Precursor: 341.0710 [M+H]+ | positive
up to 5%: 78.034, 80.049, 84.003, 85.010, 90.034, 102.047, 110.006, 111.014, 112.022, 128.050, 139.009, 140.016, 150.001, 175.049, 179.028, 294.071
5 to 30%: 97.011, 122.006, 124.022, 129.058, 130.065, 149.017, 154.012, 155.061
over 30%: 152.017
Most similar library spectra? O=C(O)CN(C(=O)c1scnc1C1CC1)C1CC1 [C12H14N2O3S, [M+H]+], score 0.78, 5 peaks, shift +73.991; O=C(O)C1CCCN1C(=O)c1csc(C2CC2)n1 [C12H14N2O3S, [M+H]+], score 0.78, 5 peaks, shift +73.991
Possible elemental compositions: C16H12N4O3S (+2.1 ppm), C8H13F5N4O3S (+2.6 ppm), C15H14ClFN2O4 (+3.3 ppm), C9H14F5N2O4P (+7.6 ppm); 118 CHNOPSFCl formulas within 10 ppm
Neutral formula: C16H12N4O3S
Proposed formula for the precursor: C16H13N4O3S+
Structure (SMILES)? Cc1cc2c(=O)[nH]c(Cc3c[nH]c4ccc([N+](=O)[O-])cc34)nc2s1
MS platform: Bruker timsTOF Pro 2
CE: 60 eV
CCS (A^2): 178.7
